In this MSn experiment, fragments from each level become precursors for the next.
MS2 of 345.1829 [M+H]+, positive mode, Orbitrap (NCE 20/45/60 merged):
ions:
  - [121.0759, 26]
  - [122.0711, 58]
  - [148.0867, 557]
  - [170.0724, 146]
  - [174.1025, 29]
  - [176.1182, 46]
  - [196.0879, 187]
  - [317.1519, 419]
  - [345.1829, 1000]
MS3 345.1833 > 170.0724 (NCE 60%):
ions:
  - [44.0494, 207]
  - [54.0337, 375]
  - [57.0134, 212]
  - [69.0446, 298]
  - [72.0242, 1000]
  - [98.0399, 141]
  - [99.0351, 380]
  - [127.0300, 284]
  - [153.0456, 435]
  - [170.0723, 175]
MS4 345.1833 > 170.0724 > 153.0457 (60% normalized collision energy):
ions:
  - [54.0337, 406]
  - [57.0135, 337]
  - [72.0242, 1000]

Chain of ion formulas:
C17H22FN6O+ -(C10H13N3)-> C7H9FN3O+ -(H3N)-> C7H6FN2O+
1. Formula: C17H21FN6O
2. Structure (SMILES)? Cc1nc(N2CCN(c3cc(C4CCC4)ncn3)CC2)[nH]c(=O)c1F
